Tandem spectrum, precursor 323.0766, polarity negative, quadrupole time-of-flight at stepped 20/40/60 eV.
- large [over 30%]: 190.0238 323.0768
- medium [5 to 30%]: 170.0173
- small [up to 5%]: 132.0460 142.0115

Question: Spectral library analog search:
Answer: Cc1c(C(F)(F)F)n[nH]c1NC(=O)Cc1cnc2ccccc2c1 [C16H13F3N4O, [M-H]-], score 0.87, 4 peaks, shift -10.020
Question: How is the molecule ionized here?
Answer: [M-H]-
Question: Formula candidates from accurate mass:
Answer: C11H20F4O2S2 (-0.6 ppm), C13H18F2O5S (-1.3 ppm), C14H11F3N4O2 (+1.4 ppm), C10H20Cl2F2N2O3 (+6.1 ppm); 79 CHNOPSFCl formulas within 10 ppm
Question: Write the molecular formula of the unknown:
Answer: C14H11F3N4O2
Question: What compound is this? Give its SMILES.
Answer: Cc1ccc2oc(C(=O)Nc3[nH]nc(C(F)(F)F)c3C)cc2n1
